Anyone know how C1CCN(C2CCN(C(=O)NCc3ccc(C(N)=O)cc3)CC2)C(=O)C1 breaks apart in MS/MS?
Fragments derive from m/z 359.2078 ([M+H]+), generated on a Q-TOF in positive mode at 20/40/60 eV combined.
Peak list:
ion 359.2085: 34
ion 342.1816: 22
ion 209.1290: 100
ion 183.1495: 12
ion 181.0976: 8
ion 138.0917: 34
ion 110.0968: 8
ion 100.0760: 21
Collision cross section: 179.5
